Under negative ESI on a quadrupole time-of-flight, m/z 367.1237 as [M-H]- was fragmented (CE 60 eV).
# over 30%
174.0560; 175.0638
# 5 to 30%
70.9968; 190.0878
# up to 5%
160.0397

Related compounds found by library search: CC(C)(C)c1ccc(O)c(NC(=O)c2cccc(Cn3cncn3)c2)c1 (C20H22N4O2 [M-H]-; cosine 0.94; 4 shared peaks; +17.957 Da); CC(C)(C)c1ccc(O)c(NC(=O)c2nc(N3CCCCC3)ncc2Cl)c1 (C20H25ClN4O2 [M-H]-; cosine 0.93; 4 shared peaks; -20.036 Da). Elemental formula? C19H20N4O2S. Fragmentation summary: 190.0878 C11H12NO2-; 174.0560 C10H8NO2-. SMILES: Cc1nc(-c2ncccn2)sc1C(=O)Nc1cc(C(C)(C)C)ccc1O.
